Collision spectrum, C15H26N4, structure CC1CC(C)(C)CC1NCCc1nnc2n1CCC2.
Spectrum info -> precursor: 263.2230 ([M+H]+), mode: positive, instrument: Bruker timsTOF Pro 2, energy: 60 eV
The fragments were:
large, over 30% | 96.056 [C4H6N3+], 124.087 [C6H10N3+]
medium, 5 to 30% | 69.070 [C5H9+], 83.060
small, up to 5% | 68.050 [C4H6N+], 84.068, 97.077, 111.117 [C8H15+], 136.088 [C7H10N3+]
